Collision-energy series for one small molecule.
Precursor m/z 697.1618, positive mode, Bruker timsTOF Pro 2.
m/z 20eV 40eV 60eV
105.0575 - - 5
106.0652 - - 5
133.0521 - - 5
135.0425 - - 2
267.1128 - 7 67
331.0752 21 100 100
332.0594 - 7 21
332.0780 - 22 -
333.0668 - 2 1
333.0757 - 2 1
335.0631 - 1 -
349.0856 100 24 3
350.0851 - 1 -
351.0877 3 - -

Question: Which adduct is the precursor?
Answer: [2M+H]+
Question: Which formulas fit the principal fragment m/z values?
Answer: 332.0594 C16H14NO5S+
Question: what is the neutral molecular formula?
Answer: C16H16N2O5S
Question: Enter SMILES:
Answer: Cc1cc(C(N)=O)ccc1NS(=O)(=O)c1ccc(C(=O)O)c(C)c1
